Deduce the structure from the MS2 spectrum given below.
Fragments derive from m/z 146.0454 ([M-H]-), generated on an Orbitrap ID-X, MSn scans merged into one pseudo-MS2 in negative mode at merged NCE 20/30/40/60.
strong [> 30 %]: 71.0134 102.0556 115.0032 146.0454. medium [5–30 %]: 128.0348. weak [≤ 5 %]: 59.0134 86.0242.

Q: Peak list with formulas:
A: 128.0348 C5H6NO3-, 115.0032 C4H3O4-, 102.0556 C4H8NO2-, 71.0134 C3H3O2-, 59.0134 C2H3O2-
Q: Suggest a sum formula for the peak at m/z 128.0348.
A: C5H6NO3-
Q: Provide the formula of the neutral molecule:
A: C5H9NO4
Q: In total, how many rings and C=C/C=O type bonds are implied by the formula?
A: 2
Q: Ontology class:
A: Carboxylic acids and derivatives / Amino acids, peptides, and analogues
Q: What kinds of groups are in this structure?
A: carboxylic acid, secondary amine
Q: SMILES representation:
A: N(C)C(CC(=O)O)C(=O)O
Q: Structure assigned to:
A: N-methyl-D-aspartic acid
